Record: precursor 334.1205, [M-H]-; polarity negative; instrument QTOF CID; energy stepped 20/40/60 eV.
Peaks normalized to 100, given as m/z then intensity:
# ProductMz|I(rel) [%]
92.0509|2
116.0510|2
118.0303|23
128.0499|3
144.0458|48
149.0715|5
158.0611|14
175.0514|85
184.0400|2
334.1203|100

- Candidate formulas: C19H17N3O3 (+2.3 ppm), C16H21ClF3NO (+4.2 ppm), C15H21F3NO2P (+4.7 ppm), C13H18N7O2P (+5.4 ppm); 60 CHNOPSFCl formulas within 10 ppm
- What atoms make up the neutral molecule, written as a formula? C19H17N3O3
- Connectivity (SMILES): CNC(=O)c1cccc(NC(=O)Cn2ccc3ccccc3c2=O)c1
